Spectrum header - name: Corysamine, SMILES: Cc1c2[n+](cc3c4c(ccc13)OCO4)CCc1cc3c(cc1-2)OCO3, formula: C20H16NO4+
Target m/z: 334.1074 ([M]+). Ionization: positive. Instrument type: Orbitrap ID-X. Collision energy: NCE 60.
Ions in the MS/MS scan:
mz <- c(233.0837, 246.0916, 248.1070, 261.0785, 262.0864, 263.0942, 276.1021, 278.1177, 289.0746, 290.0813, 291.0893, 304.0970, 306.1128, 319.0841, 332.0920, 334.1077)
RelativeIntensity <- c(14, 7, 15, 21, 13, 22, 50, 19, 15, 18, 73, 50, 100, 21, 30, 95)
label <- c("C16H11NO+", "C17H12NO+", "C17H14NO+", "C17H11NO2+", "C17H12NO2+", "C17H13NO2+", "C18H14NO2+", "C18H16NO2+", "C18H11NO3+", "C18H12NO3+", "C18H13NO3+", "C19H14NO3+", "C19H16NO3+", "C19H13NO4+", NA, "C20H16NO4+")
